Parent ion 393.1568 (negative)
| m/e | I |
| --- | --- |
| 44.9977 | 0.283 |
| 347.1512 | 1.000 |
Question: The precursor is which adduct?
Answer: [M+HCOO]-
Question: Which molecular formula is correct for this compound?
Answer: C20H20N4O2
Question: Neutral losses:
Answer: CH2O2 (formic acid from the adduct) to 347.1512
Question: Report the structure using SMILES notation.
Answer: CC(NC(=O)c1ccc(Nc2ncccn2)cc1)C(O)c1ccccc1
Question: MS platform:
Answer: Orbitrap ID-X
Question: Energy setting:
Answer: 15% (normalized)
